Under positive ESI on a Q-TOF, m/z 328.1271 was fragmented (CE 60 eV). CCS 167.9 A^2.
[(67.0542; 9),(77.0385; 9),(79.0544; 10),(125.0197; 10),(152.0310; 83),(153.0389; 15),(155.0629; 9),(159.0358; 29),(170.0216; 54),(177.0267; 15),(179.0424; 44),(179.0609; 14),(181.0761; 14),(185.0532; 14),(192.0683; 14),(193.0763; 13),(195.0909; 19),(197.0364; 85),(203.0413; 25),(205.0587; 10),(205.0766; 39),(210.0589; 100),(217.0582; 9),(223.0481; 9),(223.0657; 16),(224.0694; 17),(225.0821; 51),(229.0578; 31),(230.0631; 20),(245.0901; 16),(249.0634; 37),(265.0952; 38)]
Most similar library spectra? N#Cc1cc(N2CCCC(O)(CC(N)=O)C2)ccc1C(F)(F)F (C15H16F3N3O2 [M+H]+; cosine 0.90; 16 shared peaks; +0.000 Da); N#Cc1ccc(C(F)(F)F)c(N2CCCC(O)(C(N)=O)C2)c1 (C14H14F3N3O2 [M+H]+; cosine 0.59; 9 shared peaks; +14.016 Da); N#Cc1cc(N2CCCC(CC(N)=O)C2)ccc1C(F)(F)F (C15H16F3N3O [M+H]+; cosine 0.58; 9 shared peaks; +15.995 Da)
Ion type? [M+H]+
Q: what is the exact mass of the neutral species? 327.1195
Top-ranked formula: C15H16F3N3O2
Structure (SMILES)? N#Cc1ccc(N2CCCC(O)(CC(N)=O)C2)c(C(F)(F)F)c1
